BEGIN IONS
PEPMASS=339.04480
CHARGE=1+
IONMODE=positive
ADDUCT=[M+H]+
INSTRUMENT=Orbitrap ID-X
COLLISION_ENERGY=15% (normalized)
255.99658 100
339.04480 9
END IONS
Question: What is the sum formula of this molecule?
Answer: C13H15BrN4O2
Question: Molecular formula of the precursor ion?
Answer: C13H16BrN4O2+
Question: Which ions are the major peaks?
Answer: 255.99658 C10H11BrNO2+
Question: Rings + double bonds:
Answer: 8
Question: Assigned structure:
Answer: COc1cc(Br)cc(C(=O)NCCn2cnnc2C)c1
